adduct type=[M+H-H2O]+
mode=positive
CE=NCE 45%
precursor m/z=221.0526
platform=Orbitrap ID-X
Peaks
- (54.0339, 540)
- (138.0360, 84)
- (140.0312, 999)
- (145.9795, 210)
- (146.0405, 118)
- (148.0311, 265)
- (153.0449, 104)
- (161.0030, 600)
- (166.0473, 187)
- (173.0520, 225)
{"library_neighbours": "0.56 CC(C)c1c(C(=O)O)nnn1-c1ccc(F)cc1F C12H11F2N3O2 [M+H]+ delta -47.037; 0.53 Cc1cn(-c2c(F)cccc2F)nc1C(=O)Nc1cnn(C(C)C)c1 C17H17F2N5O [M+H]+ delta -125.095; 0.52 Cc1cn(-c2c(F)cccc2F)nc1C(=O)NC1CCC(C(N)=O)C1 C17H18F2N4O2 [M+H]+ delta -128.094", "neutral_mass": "238.0554", "candidate_formulas": "C12H12FO2P (0.0 ppm), C11H8F2N2O2 (+2.1 ppm), C9H13F2O3P (-4.8 ppm); 8 CHNOPSFCl formulas within 5 ppm", "formula": "C11H8F2N2O2", "name": "1-(2,6-difluorophenyl)-4-methyl-1H-pyrazole-3-carboxylic acid", "smiles": "Cc1cn(-c2c(F)cccc2F)nc1C(=O)O"}
